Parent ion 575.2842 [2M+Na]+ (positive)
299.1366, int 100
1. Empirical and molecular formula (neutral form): C15H20N2O3
2. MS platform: Bruker timsTOF Pro 2
3. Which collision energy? 60 eV
4. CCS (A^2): 234.2
